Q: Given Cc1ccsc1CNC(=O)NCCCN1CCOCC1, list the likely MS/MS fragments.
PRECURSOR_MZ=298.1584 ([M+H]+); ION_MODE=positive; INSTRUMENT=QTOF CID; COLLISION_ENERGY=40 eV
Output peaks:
strong (>30%): 171.1134 [C8H15N2O2+] 111.0266 [C6H7S+]
medium (5-30%): 128.1075 [C7H14NO+] 113.0222 101.0720 [C4H9N2O+] 100.0758 [C5H10NO+]
weak (<5%): 127.0880 [C6H11N2O+] 126.0917 [C7H12NO+] 102.0915 [C5H12NO+] 77.0389
CCS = 165.8
